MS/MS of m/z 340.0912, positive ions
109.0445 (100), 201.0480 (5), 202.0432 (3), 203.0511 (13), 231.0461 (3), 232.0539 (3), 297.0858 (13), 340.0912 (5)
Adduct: [M+H]+
Formula: C18H14FN3OS
Fragments: 232.0539 C11H10N3OS+; 203.0511 C10H9N3S+; 109.0445 C7H6F+
Smiles: Cc1cc(C)c2c(n1)sc1c(=O)n(Cc3ccc(F)cc3)cnc12
Instrument: Orbitrap ID-X
Collision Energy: 60% (normalized)
